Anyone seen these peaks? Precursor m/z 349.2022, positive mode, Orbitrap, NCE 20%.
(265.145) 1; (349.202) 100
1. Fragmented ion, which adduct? [M+H]+
2. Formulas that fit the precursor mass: C21H24N4O (-0.3 ppm), C15H29ClF4N2 (-1.8 ppm), C20H28O5 (+3.6 ppm), C10H27ClF2N8O (-4.4 ppm); 17 CHNOPSFCl formulas within 5 ppm
3. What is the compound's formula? C21H24N4O
4. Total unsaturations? 12
5. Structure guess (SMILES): Cc1nn2c(NCC3CCCO3)c3c(nc2c1-c1ccccc1)CCC3
